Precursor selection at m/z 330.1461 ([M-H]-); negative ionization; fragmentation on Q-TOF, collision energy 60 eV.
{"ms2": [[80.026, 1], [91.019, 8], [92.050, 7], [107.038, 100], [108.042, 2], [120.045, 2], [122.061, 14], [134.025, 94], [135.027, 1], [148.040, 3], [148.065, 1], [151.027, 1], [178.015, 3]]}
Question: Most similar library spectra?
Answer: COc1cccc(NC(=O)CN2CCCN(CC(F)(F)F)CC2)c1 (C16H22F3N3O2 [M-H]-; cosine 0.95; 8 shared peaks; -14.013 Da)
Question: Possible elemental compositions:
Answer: C17H21N3O4 (+0.5 ppm), C14H22FN3O5 (-2.9 ppm), C12H21F4N3O3 (+4.4 ppm), C16H24F2NO2P (+6.4 ppm), C15H18FN7O (-7.0 ppm); 44 CHNOPSFCl formulas within 10 ppm
Question: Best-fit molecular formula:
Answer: C17H21N3O4
Question: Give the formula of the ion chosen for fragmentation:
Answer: C17H20N3O4-
Question: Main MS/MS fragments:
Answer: 134.025 C7H4NO2-, 122.061 C7H8NO-, 107.038 C6H5NO-
Question: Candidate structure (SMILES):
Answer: COc1cc(NC(=O)CCc2c(C)nn(C)c2C)ccc1C(=O)O
